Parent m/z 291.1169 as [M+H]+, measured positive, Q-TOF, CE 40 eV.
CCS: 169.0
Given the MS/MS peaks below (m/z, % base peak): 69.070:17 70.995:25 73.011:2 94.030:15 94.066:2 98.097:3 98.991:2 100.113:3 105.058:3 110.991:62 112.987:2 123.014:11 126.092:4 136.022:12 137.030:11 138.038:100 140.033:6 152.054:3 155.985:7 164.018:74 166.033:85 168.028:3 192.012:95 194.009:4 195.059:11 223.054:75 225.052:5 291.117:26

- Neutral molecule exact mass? 290.1089
- Formula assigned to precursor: C15H19N2O2S+
- Assignment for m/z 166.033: C8H8NOS+
- Product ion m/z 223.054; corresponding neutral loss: C5H8
- What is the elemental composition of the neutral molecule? C15H18N2O2S
- Count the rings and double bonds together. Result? 8
- Structure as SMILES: c1(-c2nc(C(=O)N(C)C3CCCC3)c(C)s2)ccco1
- Name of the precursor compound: N-cyclopentyl-2-(furan-2-yl)-N,5-dimethyl-1,3-thiazole-4-carboxamide
